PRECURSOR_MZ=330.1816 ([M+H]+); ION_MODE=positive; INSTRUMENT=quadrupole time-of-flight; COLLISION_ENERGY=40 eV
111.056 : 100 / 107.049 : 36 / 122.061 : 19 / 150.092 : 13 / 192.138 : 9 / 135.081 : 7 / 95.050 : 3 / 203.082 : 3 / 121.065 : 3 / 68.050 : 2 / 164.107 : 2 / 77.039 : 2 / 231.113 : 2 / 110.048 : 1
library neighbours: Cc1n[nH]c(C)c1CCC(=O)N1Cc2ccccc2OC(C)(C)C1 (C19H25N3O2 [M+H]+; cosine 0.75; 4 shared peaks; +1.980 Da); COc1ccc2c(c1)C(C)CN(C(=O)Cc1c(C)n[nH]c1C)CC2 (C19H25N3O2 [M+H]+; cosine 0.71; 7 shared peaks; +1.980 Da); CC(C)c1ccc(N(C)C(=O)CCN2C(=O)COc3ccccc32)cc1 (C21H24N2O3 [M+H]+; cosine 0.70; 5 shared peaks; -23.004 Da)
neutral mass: 329.1739
candidate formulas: C18H23N3O3 (+1.2 ppm), C13H26F3N3OS (-1.7 ppm), C14H27F3NO2P (+3.6 ppm); 36 CHNOPSFCl formulas within 10 ppm
formula: C18H23N3O3
fragments: 150.092 C9H12NO+, 111.056 C5H7N2O+, 107.049 C7H7O+
smiles: c1cc(OCC)ccc1CN(C(=O)c1ccnc(OC)n1)C(C)C
